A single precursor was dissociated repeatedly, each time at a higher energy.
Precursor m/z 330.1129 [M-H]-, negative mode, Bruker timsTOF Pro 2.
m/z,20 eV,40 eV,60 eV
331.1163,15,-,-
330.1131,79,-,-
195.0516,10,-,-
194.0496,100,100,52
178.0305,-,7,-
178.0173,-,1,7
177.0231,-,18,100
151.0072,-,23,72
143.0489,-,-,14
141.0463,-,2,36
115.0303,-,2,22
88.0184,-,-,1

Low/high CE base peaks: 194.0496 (C9H9ClN3-) / 177.0231 (C9H6ClN2-).
formula	C16H18ClN5O
smiles	[nH]1c(C(C)NC(=O)Cc2c(C)n[nH]c2C)nc2cc(Cl)ccc12
name	N-[1-(5-chloro-1H-1,3-benzodiazol-2-yl)ethyl]-2-(3,5-dimethyl-1H-pyrazol-4-yl)acetamide
